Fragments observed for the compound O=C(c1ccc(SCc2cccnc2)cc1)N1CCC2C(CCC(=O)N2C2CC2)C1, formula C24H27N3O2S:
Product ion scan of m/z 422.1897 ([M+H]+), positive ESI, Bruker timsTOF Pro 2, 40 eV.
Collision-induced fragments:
MZ, norm. int., annotation
228.0489, 100, C13H10NOS+
92.0498, 9, C6H6N+
230.0462, 5, 
152.1076, 3, C9H14NO+
135.9985, 3, 
Collision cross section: 191.7
